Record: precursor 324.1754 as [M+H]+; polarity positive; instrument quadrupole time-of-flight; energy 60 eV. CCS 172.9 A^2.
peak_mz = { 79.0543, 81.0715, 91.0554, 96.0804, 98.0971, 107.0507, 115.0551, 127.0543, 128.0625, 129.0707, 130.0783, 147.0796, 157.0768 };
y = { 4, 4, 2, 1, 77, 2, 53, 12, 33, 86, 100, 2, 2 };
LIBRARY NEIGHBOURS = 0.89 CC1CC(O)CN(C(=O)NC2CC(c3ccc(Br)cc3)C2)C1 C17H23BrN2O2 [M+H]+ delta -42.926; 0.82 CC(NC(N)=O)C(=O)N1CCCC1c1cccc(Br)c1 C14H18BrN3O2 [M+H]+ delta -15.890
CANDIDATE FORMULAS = C15H30ClNO2S (-1.4 ppm), C16H25N3O2S (+4.3 ppm), C18H26ClNO2 (+9.0 ppm); 27 CHNOPSFCl formulas within 10 ppm
FORMULA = C16H25N3O2S
FRAGMENTS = 130.0783 C10H10+; 129.0707 C10H9+; 98.0971 C6H12N+
DIAGNOSTIC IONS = 91.0554 = benzyl/tropylium
NAME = 8-[(azepan-3-yl)amino]-5,6,7,8-tetrahydronaphthalene-2-sulfonamide
SMILES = NS(=O)(=O)c1ccc2c(c1)C(NC1CCCCNC1)CCC2
